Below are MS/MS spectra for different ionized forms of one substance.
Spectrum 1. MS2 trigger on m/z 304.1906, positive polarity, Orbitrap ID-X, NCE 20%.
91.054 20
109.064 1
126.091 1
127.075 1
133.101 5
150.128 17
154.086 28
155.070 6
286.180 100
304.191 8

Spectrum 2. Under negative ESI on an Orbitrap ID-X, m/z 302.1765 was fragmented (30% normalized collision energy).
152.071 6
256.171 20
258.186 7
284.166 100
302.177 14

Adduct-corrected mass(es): 303.1833 from 304.1906 as [M+H]+; 303.1838 from 302.1765 as [M-H]-.
formula	C18H25NO3
fragments	from the [M+H]+ precursor, 286.180 C18H24NO2+, 155.070 C8H11O3+, 154.086 C8H12NO2+, 150.128 C10H16N+, 91.054 C7H7+
smiles	CC(CCc1ccccc1)NC(=O)C1CCCCC1C(=O)O
name	2-[(4-phenylbutan-2-yl)carbamoyl]cyclohexanecarboxylic acid
